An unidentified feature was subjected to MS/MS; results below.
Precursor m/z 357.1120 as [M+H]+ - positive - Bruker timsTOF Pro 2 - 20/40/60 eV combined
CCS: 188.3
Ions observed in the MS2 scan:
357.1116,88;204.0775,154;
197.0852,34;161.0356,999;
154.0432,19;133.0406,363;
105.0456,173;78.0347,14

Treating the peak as [M+H]+ leaves a neutral of 357.1120 - 1.0073 = 356.1047 Da.
Mass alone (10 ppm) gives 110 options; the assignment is C18H17ClN4O2, error +2.0 ppm, RDBE 12.
Peak-by-peak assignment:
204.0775 C10H10N3O2+, loss of C8H8ClN
197.0852 C10H14ClN2+, loss of C8H4N2O2
105.0456 C6H5N2+, loss of C12H13ClN2O2
Structural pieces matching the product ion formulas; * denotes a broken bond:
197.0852 *N1CCNC(c2ccccc2Cl)C1
The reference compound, O=C(c1ccc2[nH]c(=O)[nH]c2c1)N1CCNC(c2ccccc2Cl)C1, has the formula C18H17ClN4O2.
